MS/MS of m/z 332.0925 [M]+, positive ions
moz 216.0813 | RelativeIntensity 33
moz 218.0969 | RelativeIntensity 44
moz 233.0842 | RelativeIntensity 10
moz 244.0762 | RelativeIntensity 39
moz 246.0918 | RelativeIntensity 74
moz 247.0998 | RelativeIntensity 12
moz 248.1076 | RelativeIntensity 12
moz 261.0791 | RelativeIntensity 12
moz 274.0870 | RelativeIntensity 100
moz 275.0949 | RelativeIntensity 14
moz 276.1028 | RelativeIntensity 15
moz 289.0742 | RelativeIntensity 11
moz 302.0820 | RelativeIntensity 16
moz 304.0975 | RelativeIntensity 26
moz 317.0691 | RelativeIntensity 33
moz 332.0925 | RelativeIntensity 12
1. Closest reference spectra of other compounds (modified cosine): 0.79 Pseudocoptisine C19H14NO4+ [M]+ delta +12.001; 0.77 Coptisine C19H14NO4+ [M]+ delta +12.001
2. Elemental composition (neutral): C20H14NO4+
3. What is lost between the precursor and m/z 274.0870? C2H2O2
4. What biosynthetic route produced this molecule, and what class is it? Alkaloids / Tyrosine alkaloids / Isoquinoline alkaloids
5. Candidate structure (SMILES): C[n+]1cc2c3c(ccc2c2ccc4cc5c(cc4c21)OCO5)OCO3
6. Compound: Sanguinarine
7. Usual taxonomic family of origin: Papaveraceae
8. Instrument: Orbitrap ID-X
9. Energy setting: 60% (normalized)
